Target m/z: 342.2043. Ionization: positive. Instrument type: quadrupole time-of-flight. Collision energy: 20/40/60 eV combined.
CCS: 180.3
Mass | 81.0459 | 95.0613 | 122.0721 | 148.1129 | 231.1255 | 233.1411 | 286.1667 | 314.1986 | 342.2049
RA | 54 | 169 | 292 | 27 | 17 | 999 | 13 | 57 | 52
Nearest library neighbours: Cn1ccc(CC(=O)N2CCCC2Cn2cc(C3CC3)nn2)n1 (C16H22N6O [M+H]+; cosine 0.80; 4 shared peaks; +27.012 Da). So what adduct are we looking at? [M+H]+. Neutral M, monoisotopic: 341.1964. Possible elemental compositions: C14H24FN7O2 (-1.5 ppm), C17H23N7O (+1.8 ppm), C16H28ClN5O (-3.6 ppm), C11H25F2N7O3 (-4.9 ppm), C11H28ClN7O3 (+8.2 ppm); 32 CHNOPSFCl formulas within 10 ppm. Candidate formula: C17H23N7O. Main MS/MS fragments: 233.1411 C12H17N4O+; 122.0721 C6H8N3+; 95.0613 C5H7N2+. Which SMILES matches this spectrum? CNc1nc(C)cc(C(=O)N2CCCC2Cn2cc(C3CC3)nn2)n1.
